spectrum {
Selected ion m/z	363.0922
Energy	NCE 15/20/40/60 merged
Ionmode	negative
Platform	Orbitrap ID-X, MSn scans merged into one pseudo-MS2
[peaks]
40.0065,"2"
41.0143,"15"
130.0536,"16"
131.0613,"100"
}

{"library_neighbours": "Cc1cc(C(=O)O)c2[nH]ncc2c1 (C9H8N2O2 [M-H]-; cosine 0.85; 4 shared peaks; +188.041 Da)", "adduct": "[M-H]-", "candidate_formulas": "C19H22ClO3P (-0.1 ppm), C19H16N4O2S (+0.2 ppm), C15H21FO7S (+0.8 ppm); 65 CHNOPSFCl formulas within 5 ppm", "formula": "C19H16N4O2S", "smiles": "Cc1ccc(-n2nnnc2SCc2cc(=O)oc3cc(C)ccc23)cc1"}
